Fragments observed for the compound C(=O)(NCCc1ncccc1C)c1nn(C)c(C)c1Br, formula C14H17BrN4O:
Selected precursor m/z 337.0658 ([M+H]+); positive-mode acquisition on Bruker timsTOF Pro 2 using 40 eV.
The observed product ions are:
intense: [120.081 [C8H10N+]; 200.966 [C6H6BrN2O+]]
moderate: [92.050 [C6H6N+]]
